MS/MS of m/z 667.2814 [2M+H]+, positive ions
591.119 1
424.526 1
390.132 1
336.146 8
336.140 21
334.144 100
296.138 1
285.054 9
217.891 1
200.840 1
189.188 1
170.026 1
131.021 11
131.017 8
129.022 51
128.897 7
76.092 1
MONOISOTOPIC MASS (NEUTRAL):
333.1356
Predicted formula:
C16H20ClN5O
Assign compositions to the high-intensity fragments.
285.054 C14H10ClN4O+; 129.022 C5H6ClN2+
Substructures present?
lactam; secondary amine; pyridine; pyrazole; aryl chloride
SMILES:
CN1C(=O)CC(CNCc2c(Cl)cnn2C)C1c1ccncc1
Which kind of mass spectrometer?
Bruker timsTOF Pro 2
Which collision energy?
stepped 20/40/60 eV
